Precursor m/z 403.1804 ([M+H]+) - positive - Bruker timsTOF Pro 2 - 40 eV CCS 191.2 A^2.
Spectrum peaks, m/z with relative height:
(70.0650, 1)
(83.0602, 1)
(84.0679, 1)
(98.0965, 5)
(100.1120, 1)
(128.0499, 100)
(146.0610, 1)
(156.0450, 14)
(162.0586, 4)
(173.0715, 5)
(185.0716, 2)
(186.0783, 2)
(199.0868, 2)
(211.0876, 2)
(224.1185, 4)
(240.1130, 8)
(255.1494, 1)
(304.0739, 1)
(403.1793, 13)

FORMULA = C20H26N4O3S
NAME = 2-[4-(azepane-1-sulfonyl)piperazine-1-carbonyl]quinoline
SMILES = O=C(c1ccc2ccccc2n1)N1CCN(S(=O)(=O)N2CCCCCC2)CC1
